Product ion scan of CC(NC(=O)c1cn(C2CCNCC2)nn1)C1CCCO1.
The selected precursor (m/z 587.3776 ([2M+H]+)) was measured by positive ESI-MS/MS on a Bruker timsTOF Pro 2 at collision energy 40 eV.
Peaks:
82.0637:6 84.0820:37 116.1076:17 151.0873:9 183.1119:4 184.1550:3 211.1176:8 223.1459:4 294.1928:100
